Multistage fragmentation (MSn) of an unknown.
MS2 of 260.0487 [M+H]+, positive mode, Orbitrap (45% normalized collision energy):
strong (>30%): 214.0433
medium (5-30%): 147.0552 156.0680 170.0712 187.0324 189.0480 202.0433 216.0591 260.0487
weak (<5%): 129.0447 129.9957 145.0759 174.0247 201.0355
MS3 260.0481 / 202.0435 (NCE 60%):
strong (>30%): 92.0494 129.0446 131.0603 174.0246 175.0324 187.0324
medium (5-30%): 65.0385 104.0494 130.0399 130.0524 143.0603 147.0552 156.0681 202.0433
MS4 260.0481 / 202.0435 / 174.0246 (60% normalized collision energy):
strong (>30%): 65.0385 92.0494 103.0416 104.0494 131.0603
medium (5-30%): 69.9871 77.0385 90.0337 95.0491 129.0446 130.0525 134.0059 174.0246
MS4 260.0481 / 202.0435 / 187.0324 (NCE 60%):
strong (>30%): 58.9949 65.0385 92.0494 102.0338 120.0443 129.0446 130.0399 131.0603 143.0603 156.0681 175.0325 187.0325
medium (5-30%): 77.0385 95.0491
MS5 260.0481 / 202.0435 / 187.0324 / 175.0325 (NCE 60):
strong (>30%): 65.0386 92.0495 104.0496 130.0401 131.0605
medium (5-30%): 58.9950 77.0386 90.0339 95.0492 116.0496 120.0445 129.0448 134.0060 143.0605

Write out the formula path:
C12H10N3O2S+, minus C2H2O2 gives C10H8N3S+, minus CH2N gives C9H6N2S+
C12H10N3O2S+, minus C2H2O2 gives C10H8N3S+, minus HN gives C10H7N2S+, minus C gives C9H7N2S+
Molecular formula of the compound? C12H9N3O2S
Elucidated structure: O=C([O-])C[n+]1c(-c2cscn2)[nH]c2ccccc21
